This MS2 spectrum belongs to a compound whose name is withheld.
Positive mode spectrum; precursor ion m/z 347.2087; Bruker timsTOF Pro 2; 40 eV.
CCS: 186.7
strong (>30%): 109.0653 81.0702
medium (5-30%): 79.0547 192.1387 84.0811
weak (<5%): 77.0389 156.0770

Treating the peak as [M+H]+ leaves a neutral of 347.2087 - 1.0073 = 346.2014 Da.
Accurate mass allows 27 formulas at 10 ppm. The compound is C18H26N4O3 (+2.7 ppm, 8 rings plus double bonds).
My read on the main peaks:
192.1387 C12H18NO+, loss of C6H9N3O2
156.0770 C6H10N3O2+, loss of C12H17NO
109.0653 C7H9O+, loss of C11H18N4O2
84.0811 C5H10N+, loss of C13H17N3O3; tetrahydropyridinium (piperidine type)
81.0702 C6H9+, loss of C12H18N4O3
79.0547 C6H7+, loss of C12H20N4O3
77.0389 C6H5+, loss of C12H22N4O3
Putative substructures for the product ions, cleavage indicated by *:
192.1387 *C1CCN(C(=O)C2=CCCCC2)CC1
156.0770 *n1[nH]cc(C(=O)OCC)c1=N
109.0653 *C(=O)C1=CCCCC1
84.0811 *C1CCN(*)CC1
We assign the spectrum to ethyl 2-[1-(cyclohex-1-ene-1-carbonyl)piperidin-4-yl]-3-imino-2,3-dihydro-1H-pyrazole-4-carboxylate, formula C18H26N4O3, SMILES CCOC(=O)c1c[nH]n(C2CCN(C(=O)C3=CCCCC3)CC2)c1=N.
